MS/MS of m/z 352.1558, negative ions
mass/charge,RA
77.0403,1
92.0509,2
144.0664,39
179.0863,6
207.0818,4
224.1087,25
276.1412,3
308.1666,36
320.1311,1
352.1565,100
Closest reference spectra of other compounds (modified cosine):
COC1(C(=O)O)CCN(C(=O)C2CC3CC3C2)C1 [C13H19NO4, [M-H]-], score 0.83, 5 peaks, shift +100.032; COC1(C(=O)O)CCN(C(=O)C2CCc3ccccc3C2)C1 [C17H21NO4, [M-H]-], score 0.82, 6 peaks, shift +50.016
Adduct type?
[M-H]-
Which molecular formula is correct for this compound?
C21H23NO4
Formula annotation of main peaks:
308.1666 C20H22NO2-, 224.1087 C15H14NO-, 207.0818 C15H11O-, 179.0863 C14H11-, 144.0664 C6H10NO3-
In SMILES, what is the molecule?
COC1(C(=O)O)CCN(C(=O)CC(c2ccccc2)c2ccccc2)C1
MS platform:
Bruker timsTOF Pro 2
Energy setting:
stepped 20/40/60 eV
Collision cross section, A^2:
190.0
